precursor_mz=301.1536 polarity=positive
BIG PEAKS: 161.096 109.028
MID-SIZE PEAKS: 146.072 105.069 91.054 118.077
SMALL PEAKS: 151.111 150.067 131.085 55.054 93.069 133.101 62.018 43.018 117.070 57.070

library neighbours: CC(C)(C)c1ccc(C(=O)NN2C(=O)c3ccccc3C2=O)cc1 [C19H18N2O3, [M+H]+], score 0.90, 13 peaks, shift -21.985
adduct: [M+H]+
formula: C17H20N2O3
fragments: 161.096 C11H13O+; 146.072 C10H10O+; 118.077 C9H10+; 109.028 C6H5O2+
groups: amide, benzene ring, furan
smiles: Cc1occc1C(=O)NNC(=O)c1ccc(C(C)(C)C)cc1
instrument: Orbitrap ID-X
collision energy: NCE 60
